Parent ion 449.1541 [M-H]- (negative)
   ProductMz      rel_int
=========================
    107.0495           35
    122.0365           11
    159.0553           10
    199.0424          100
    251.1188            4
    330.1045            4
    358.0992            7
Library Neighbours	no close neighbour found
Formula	C25H26N2O4S
Rdbe	14
Smiles	c1ccccc1CN1C(=O)CCc2cc(NS(=O)(=O)c3cc(C)ccc3OCC)ccc21
Instrument	Orbitrap ID-X
Collision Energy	60% (normalized)
